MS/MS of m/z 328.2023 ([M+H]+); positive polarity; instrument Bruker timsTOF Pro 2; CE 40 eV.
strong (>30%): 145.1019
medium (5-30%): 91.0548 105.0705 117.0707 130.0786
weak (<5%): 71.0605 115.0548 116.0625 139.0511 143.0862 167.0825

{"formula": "C19H25N3O2", "fragments": "145.1019 C11H13+; 117.0707 C9H9+; 91.0548 C7H7+", "rdbe": "9", "smiles": "CCc1noc(CCCC(=O)NC2CCCCc3ccccc32)n1"}
